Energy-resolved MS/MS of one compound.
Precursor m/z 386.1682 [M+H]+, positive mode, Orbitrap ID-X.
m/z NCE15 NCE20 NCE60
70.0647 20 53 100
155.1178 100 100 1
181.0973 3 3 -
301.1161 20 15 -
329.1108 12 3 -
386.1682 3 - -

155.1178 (C8H15N2O+) rules the low-energy spectrum, and 70.0647 (C4H8N+) rules the high-energy one.
Assign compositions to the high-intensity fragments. 329.1108 C15H16F3N2O3+; 301.1161 C14H16F3N2O2+; 155.1178 C8H15N2O+; 70.0647 C4H8N+
Neutral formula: C18H22F3N3O3
Identify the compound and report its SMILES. O=C(NC1CC1)C1CCCN1C(=O)NCCc1ccc(OC(F)(F)F)cc1
